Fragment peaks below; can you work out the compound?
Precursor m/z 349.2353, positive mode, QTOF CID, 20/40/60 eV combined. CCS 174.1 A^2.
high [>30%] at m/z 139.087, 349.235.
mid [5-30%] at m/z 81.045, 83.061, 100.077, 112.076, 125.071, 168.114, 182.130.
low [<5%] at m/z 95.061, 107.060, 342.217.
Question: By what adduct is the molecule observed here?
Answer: [M+H]+
Question: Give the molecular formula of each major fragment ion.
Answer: 182.130 C9H16N3O+, 168.114 C8H14N3O+, 139.087 C7H11N2O+, 125.071 C6H9N2O+, 112.076 C6H10NO+, 100.077 C5H10NO+, 83.061 C4H7N2+, 81.045 C4H5N2+
Question: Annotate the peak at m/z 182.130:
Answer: C9H16N3O+
Question: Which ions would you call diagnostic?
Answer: 100.077 = methylene-morpholinium
Question: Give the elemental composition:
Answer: C17H28N6O2
Question: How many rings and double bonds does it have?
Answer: 7
Question: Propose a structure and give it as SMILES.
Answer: COCCn1cc(CNCC2OCCN(C)C2c2cncn2C)cn1
